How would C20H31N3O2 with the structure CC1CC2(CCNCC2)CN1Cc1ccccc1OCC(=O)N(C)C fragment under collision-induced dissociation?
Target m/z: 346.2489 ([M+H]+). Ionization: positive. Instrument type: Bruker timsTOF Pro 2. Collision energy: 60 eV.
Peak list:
91.055|100; 121.065|40; 86.060|34;
93.070|17; 164.107|6; 77.039|5;
65.039|3; 148.076|2
CCS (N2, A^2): 182.2
